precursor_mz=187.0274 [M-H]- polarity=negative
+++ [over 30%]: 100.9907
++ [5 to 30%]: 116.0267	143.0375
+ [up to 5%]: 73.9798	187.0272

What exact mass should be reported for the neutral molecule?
188.0353
Which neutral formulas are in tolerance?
C5H5FN4O3 (+0.6 ppm), C6H9N2O3P (-2.1 ppm), C7H9ClN2O2 (-3.1 ppm)
Predicted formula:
C7H9ClN2O2
Assigned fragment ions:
143.0375 C6H8ClN2-; 100.9907 C3H2ClN2-
Which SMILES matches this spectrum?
CC(C)n1ncc(Cl)c1C(=O)O
Instrument:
Orbitrap ID-X
Which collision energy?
NCE 20%
